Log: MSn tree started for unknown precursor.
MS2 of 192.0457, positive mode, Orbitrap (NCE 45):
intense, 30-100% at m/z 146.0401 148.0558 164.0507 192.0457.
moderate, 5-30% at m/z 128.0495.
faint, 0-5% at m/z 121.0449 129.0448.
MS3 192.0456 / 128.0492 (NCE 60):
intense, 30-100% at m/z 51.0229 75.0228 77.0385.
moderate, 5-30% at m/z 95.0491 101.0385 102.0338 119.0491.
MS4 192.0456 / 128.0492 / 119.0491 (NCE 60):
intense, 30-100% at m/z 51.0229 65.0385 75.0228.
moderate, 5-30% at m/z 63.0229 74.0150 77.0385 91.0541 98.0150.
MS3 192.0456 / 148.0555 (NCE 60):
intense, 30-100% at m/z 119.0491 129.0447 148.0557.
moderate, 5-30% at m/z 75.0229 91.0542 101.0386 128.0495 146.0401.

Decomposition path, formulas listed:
C10H7FNO2+, minus CHFO2 gives C9H6N+
C10H7FNO2+, minus CO2 gives C9H7FN+
The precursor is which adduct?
[M+H]+
Provide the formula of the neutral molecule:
C10H6FNO2
Structure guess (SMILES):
c1nc2ccc(F)cc2cc1C(=O)O
